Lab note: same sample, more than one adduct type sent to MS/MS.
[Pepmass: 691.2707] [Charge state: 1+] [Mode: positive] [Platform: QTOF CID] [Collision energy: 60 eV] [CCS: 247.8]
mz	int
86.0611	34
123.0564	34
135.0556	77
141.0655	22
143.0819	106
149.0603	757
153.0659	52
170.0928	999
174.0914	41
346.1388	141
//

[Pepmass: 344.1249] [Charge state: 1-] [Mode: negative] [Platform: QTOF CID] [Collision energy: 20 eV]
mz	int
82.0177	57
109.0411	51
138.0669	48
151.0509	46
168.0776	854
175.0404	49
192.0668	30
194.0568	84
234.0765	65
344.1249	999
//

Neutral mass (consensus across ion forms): 345.1317 from 691.2707 as [2M+H]+, 345.1322 from 344.1249 as [M-H]-
FORMULA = C17H19N3O5
FRAGMENTS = from the [M-H]- precursor, 234.0765 C12H12NO4-, 194.0568 C8H8N3O3-, 168.0776 C7H10N3O2-, 109.0411 C5H5N2O-, 82.0177 C3H2N2O-
SMILES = c12ccc(CC(=O)NC3COCC3Oc3cn[nH]c3)cc1OCCO2
